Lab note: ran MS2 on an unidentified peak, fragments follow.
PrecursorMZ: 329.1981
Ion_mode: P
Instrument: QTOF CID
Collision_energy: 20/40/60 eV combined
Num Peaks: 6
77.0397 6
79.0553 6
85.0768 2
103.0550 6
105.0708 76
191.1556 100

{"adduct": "[M+H]+", "formula": "C18H24N4O2", "smiles": "Cc1cccc(CN2CCN(C(=O)Nc3c(C)noc3C)CC2)c1", "name": "N-(3,5-dimethyl-1,2-oxazol-4-yl)-4-[(3-methylphenyl)methyl]piperazine-1-carboxamide"}
